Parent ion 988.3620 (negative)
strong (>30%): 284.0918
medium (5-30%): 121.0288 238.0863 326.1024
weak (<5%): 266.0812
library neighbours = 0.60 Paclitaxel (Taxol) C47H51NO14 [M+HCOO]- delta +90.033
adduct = [M+HCOO]-
formula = C50H57NO17
fragments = 284.0918 C16H14NO4-, 266.0812 C16H12NO3-, 238.0863 C15H12NO2-
rdbe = 23
class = Lipids and lipid-like molecules / Prenol lipids
groups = ester, amide, ketone, alcohol, glycoside, benzene ring
smiles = O=C1C(O)C2=C(C)C(OC(=O)C(O)C(NC(=O)c3ccccc3)c3ccccc3)CC(O)(C(OC(=O)c3ccccc3)C3C4(OC(C)=O)COC4CC(OC4OCC(O)C(O)C4O)C13C)C2(C)C
name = 10-Deacetyl-7-xylosyl Paclitaxel
main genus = Taxus
instrument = Orbitrap ID-X
collision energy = NCE 20
